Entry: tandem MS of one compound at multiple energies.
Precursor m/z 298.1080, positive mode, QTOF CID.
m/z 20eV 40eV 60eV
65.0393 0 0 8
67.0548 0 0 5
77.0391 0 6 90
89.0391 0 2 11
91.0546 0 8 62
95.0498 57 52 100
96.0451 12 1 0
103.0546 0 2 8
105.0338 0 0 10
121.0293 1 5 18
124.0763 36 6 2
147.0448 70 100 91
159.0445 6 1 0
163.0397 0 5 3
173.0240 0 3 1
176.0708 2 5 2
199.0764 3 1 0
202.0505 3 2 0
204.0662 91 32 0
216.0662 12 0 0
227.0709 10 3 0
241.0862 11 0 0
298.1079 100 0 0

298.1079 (C17H16NO4+) dominates at low energy and 95.0498 (C6H7O+) at high energy.
{"adduct": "[M+H]+", "fragments": "216.0662 C12H10NO3+, 204.0662 C11H10NO3+, 147.0448 C9H7O2+, 124.0763 C7H10NO+, 121.0293 C7H5O2+, 105.0338 C7H5O+, 95.0498 C6H7O+, 77.0391 C6H5+", "formula": "C17H15NO4", "smiles": "Cc1ccc(CN(C)C(=O)c2cc(=O)c3ccccc3o2)o1"}
